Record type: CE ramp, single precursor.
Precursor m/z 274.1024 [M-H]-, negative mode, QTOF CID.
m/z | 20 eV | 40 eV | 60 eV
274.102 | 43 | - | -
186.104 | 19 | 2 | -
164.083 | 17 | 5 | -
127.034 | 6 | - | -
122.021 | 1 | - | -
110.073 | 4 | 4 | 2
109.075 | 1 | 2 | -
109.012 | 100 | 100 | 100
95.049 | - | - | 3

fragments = 164.083 C8H10N3O-, 109.012 C6H5S-
formula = C14H17N3OS
smiles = Cc1cc(NC(=O)C(C)Sc2ccccc2)n(C)n1
